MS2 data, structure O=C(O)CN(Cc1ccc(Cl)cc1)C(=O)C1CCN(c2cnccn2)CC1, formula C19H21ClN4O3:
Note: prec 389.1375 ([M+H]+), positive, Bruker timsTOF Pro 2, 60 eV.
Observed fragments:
# STRONG (above 30% of base peak)
108.0563 [C5H6N3+],125.0158 [C7H6Cl+]
# MEDIUM (5-30%)
79.0299 [C4H3N2+],81.0457 [C4H5N2+],82.0659 [C5H8N+],89.0394 [C7H5+],134.0720 [C7H8N3+],162.1034 [C9H12N3+]
